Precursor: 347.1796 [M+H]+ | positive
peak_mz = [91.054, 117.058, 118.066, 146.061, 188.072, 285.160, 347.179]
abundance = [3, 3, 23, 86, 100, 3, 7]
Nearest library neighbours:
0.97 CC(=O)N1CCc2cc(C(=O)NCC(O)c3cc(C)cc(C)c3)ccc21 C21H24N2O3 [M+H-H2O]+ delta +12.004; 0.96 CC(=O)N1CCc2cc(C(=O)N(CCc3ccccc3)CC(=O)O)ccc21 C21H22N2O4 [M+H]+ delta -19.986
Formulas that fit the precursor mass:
C19H23F5 (+1.0 ppm), C19H26N2O2S (+2.4 ppm), C11H23ClN10O (-6.2 ppm); 56 CHNOPSFCl formulas within 10 ppm
What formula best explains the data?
C19H26N2O2S
Fragmentation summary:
188.072 C11H10NO2+, 146.061 C9H8NO+, 118.066 C8H8N+
RDBE:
8
Any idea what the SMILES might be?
CCSC1CCCCN(C(=O)c2ccc3c(c2)CCN3C(C)=O)C1
Which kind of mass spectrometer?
Bruker timsTOF Pro 2
Energy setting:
stepped 20/40/60 eV
Collision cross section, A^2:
186.4
